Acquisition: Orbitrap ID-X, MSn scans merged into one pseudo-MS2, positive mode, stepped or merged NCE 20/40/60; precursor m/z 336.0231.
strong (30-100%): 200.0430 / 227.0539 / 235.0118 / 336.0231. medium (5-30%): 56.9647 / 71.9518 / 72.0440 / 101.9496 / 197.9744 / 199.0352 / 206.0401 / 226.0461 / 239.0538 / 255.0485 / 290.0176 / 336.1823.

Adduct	[M+H]+
Candidate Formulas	C15H8F2NO4P (-0.2 ppm), C16H8ClF2NO3 (-0.8 ppm), C11H9Cl2F2N5O (+1.8 ppm), C8H14FNO8S2 (+4.0 ppm); 50 CHNOPSFCl formulas within 5 ppm
Formula	C16H8ClF2NO3
Fragments	290.0176 C15H7ClF2NO+, 227.0539 C14H7F2N+, 226.0461 C14H6F2N+
Rdbe	12
Class	Quinolines and derivatives / Phenylquinolines
Groups	carboxylic acid, benzene ring, pyridine, aryl fluoride, aryl chloride
Smiles	c1(-n2cc(C(=O)O)c(=O)c3cc(F)c(Cl)cc32)ccc(F)cc1
